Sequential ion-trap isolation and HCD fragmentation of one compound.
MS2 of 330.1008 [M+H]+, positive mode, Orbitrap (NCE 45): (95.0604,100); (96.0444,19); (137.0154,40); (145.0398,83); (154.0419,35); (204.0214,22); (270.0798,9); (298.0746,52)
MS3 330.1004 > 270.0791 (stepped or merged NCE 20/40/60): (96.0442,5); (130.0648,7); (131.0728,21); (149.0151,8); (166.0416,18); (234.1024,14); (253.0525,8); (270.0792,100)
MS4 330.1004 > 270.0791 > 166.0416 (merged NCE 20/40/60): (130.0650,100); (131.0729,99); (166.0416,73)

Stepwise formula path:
C17H17ClN3O2+ -(C2H4O2)-> C15H13ClN3+ -(C6H4N2)-> C9H9ClN+
formula	C17H16ClN3O2
smiles	COC(CNc1cc(=O)n2ccccc2n1)c1ccccc1Cl
